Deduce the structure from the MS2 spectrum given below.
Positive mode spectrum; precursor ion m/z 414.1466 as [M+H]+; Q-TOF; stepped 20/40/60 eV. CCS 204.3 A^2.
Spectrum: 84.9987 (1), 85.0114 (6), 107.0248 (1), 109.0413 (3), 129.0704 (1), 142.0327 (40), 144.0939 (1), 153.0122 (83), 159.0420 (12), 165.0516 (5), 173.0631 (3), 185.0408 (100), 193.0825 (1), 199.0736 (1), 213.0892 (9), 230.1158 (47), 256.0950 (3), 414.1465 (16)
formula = C19H22F3N3O2S
smiles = COCc1nc(CNC(=O)N2CCC(c3ccc(C(F)(F)F)cc3)CC2)cs1
